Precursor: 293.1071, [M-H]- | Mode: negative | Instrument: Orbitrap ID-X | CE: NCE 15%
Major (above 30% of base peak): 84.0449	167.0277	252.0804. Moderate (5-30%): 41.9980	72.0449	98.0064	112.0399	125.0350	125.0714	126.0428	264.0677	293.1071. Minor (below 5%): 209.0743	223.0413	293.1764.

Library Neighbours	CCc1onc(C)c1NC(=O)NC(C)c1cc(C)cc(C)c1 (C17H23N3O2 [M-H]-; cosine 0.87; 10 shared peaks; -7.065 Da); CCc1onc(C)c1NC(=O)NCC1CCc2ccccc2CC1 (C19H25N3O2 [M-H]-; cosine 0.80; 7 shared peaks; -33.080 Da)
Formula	C13H18N4O2S
Diagnostic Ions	41.9980 = cyanate
Rdbe	7
Smiles	CCc1onc(C)c1NC(=O)NC(C)c1ncc(C)s1
